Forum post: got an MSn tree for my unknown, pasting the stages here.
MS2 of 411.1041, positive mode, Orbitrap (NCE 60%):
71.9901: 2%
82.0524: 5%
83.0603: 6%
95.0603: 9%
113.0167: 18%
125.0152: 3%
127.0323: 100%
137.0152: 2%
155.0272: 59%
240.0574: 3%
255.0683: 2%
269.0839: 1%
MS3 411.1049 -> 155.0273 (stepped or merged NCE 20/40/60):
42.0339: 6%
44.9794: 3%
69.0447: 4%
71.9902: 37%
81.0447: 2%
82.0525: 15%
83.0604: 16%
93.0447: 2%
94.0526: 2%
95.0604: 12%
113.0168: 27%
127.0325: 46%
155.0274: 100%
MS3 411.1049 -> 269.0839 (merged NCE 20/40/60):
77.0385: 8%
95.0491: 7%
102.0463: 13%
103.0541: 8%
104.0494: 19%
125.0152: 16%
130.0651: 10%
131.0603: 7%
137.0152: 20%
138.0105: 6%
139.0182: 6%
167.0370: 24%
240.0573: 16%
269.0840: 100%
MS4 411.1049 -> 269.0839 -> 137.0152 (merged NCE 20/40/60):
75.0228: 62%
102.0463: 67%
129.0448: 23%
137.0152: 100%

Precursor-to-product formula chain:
C21H20ClN4OS+ -(C15H13ClN2)-> C6H7N2OS+
C21H20ClN4OS+ -(C5H6N2OS)-> C16H14ClN2+ -(C8H8N2)-> C8H6Cl+
So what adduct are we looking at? [M+H]+
Which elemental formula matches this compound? C21H19ClN4OS
Enter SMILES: Cn1ccnc1SCC(=O)N1N=C(c2ccccc2)CC1c1ccc(Cl)cc1
Which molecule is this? 2-[5-(4-chlorophenyl)-3-phenyl-4,5-dihydro-1H-pyrazol-1-yl]-2-oxoethyl 1-methyl-1H-imidazol-2-yl sulfide
